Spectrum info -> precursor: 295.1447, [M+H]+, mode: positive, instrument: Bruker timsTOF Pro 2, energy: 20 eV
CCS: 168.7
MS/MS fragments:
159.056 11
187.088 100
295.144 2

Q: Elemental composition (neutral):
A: C18H18N2O2
Q: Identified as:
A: 2-[3-(3-methylphenoxy)propyl]-1,2-dihydrophthalazin-1-one
Q: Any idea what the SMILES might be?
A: Cc1cccc(OCCCn2ncc3ccccc3c2=O)c1
